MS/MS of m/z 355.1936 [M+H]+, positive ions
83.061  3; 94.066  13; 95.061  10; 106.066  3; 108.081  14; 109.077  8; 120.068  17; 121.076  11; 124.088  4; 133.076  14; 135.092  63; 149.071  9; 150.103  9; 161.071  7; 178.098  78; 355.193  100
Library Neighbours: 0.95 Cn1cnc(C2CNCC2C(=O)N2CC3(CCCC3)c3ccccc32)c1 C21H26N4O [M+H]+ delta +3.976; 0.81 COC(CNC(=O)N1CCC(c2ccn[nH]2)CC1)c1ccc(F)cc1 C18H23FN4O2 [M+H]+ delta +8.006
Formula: C20H23FN4O
Smiles: Cn1cnc(C2CNCC2C(=O)N2CC3(CCC3)c3c(F)cccc32)c1
Instrument: Bruker timsTOF Pro 2
Collision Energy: stepped 20/40/60 eV
Ccs: 189.0
